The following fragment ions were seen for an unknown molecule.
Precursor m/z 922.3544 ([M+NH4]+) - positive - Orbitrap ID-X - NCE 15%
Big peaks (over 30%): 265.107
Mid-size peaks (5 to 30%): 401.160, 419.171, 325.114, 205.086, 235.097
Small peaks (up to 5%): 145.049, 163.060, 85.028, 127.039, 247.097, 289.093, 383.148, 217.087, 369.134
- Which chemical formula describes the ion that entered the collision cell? C40H60NO23+
- What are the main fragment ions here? 325.114 C12H21O10+; 145.049 C6H9O4+
- Label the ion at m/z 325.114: C12H21O10+
- Formula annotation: C40H56O23
- Which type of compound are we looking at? Lignan glycosides
- Candidate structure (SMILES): COc1cc(C2OCC3C(c4cc(OC)c(OC5OC(COC6OC(CO)C(O)C(O)C6O)C(O)C(O)C5O)c(OC)c4)OCC23)cc(OC)c1OC1OC(CO)C(O)C(O)C1O
